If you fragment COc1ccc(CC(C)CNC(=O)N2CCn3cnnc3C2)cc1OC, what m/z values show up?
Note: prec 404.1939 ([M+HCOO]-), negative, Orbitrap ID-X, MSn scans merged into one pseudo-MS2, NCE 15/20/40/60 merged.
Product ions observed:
41.0143 30
44.9978 999
68.0253 74
81.0332 633
82.0410 72
96.0568 33
123.0675 842
358.1883 664
